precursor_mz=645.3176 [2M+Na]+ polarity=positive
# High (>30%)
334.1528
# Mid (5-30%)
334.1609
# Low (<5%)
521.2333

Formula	C18H21N3O2
Rdbe	10
Instrument	Bruker timsTOF Pro 2
Collision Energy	stepped 20/40 eV
Ccs	251.3
